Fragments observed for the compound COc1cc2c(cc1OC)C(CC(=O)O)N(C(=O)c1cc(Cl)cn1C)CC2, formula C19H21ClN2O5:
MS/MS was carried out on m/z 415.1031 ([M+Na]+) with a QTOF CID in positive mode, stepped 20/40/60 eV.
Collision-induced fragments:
s (>30%): 371.114 [C18H21ClN2NaO3+] | m (5-30%): 177.079 114.008 192.101 [C11H14NO2+] | w (<5%): 387.072 [C17H17ClN2NaO5+] 198.040
Ion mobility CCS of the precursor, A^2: 207.5
